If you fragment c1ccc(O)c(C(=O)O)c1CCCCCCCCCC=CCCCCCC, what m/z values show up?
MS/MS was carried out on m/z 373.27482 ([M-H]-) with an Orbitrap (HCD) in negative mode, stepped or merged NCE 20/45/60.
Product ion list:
                   mass  Relative intensity [%]
===============================================
               92.02620                       2
              106.04187                      12
              119.04968                      12
              121.02895                       7
              133.06535                       3
              175.11207                       2
              189.12774                       4
              203.14315                       2
              329.28319                      85
              373.27285                     100
